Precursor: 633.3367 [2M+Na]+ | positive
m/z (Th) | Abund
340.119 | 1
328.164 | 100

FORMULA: C16H23N3O3
INSTRUMENT: Bruker timsTOF Pro 2
COLLISION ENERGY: stepped 20/40/60 eV
CCS: 248.9
